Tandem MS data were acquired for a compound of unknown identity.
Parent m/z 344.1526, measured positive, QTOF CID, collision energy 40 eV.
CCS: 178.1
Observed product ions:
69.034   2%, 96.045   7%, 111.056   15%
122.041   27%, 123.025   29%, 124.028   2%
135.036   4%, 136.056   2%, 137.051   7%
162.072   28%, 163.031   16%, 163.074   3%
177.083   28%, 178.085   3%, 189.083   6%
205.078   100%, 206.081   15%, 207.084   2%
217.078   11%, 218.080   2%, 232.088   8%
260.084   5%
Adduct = [M+H]+
Formula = C17H18FN5O2
Groups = nitrile; urea; benzene ring; aryl fluoride
Smiles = CC1(c2nnc(-c3ccccc3F)o2)CN(C(=O)NCCCC#N)C1
